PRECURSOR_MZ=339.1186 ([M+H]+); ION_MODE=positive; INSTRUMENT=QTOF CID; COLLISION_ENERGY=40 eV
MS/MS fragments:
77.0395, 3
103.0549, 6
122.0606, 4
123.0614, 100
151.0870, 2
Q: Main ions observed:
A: 123.0614 C8H8F+; 122.0606 C7H8NO+
Q: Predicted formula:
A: C16H19FN2O3S
Q: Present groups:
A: methoxy; sulfonamide; benzene ring; pyridine; aryl fluoride
Q: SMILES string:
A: COc1cccc(CN(C)S(=O)(=O)Cc2ccc(C)cc2F)n1
Q: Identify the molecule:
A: 1-(2-fluoro-4-methylphenyl)-N-[(6-methoxypyridin-2-yl)methyl]-N-methylmethanesulfonamide
